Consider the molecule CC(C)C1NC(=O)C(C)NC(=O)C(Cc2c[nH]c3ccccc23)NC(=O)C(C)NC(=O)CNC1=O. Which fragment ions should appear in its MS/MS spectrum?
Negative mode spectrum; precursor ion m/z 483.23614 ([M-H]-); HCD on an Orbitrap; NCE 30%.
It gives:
152.99528 , 10; 169.01352 , 10; 201.09901 , 9; 213.09822 , 10; 215.11430 , 14; 243.14496 , 36; 255.23172 , 14; 330.15564 , 9; 354.17633 , 100; 483.23621 , 18
